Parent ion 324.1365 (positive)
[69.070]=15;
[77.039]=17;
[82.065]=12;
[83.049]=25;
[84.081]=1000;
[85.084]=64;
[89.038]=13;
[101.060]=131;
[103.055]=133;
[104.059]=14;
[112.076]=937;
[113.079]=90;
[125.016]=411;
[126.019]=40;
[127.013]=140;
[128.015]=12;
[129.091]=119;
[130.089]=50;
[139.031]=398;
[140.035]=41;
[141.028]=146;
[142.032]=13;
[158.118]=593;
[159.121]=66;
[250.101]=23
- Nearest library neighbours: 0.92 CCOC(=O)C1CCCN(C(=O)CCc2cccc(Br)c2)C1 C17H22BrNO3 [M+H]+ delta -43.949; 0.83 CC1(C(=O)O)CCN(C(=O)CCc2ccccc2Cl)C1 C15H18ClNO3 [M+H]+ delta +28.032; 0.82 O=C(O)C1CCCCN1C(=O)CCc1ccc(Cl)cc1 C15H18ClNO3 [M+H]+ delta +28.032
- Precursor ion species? [M+H]+
- Formulas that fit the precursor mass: C17H22ClNO3 (+1.2 ppm), C15H24ClF2NS (+1.9 ppm), C10H19ClFN7O2 (+6.0 ppm), C12H22FN3O4S (-7.1 ppm), C16H19F2N3S (+7.6 ppm); 43 CHNOPSFCl formulas within 10 ppm
- Top-ranked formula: C17H22ClNO3
- What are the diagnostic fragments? 125.016 = chlorobenzyl; 84.081 = tetrahydropyridinium (piperidine type)
- Predicted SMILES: CCOC(=O)C1CCCN(C(=O)CCc2ccc(Cl)cc2)C1
- MS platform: Bruker timsTOF Pro 2
- Energy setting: 40 eV
- Collision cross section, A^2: 166.7
